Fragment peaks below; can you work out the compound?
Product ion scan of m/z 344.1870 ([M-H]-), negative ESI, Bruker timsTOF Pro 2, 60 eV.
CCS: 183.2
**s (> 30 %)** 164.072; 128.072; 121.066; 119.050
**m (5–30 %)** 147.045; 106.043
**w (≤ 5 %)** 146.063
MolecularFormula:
C20H27NO4
SMILES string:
CC1(C(=O)O)CCN(C(=O)CCc2cccc(OC3CCCC3)c2)C1
